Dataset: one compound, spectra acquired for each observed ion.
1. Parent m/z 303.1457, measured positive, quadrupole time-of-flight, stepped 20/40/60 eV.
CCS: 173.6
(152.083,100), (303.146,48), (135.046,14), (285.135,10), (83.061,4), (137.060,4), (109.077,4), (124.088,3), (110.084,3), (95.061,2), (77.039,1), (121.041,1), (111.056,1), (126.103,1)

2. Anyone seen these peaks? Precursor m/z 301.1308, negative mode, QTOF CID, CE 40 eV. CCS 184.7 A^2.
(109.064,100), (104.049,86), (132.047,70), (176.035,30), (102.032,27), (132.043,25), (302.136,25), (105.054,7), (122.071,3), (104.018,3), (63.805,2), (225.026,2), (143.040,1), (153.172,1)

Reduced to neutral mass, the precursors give 302.1384 from 303.1457 as [M+H]+, 302.1381 from 301.1308 as [M-H]-.
{"formula": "C15H18N4O3", "fragments": "from the [M+H]+ precursor, 285.135 C15H17N4O2+; 152.083 C7H10N3O+; 137.060 C8H9O2+; 135.046 C8H7O2+; 109.077 C6H9N2+", "smiles": "Cc1nn(C)c(C)c1NC(=O)NCc1cccc(C(=O)O)c1"}
